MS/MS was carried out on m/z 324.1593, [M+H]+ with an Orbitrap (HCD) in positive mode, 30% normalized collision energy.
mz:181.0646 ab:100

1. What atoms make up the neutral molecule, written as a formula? C20H21NO3
2. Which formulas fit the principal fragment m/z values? 181.0646 C13H9O+
3. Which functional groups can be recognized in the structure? ester, amide, methoxy, benzene ring, piperidine
4. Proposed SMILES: c1ccccc1-c1ccc(C(=O)N2CCCC(C(=O)OC)C2)cc1
